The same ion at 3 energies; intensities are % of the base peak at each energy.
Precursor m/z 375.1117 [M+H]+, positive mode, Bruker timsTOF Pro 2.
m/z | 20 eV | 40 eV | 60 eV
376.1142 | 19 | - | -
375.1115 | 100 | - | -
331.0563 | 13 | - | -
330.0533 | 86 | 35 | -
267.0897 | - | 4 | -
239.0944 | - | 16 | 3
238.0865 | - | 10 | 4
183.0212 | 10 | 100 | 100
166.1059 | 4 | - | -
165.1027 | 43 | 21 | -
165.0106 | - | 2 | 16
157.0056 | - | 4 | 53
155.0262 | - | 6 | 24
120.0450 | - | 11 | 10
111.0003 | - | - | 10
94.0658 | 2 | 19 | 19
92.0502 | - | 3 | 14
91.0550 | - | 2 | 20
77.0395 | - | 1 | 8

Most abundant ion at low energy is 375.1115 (C19H20ClN2O4+); at high energy it is 183.0212 (C9H8ClO2+).
Fragments	330.0533 C17H13ClNO4+, 238.0865 C15H12NO2+, 183.0212 C9H8ClO2+, 165.1027 C9H13N2O+, 165.0106 C9H6ClO+, 157.0056 C7H6ClO2+, 155.0262 C8H8ClO+, 120.0450 C7H6NO+
Formula	C19H19ClN2O4
Smiles	CCNC(=O)c1cccc(NC(=O)Cc2cc(Cl)c3c(c2)OCCO3)c1
Name	3-[2-(8-chloro-2,3-dihydro-1,4-benzodioxin-6-yl)acetamido]-N-ethylbenzamide
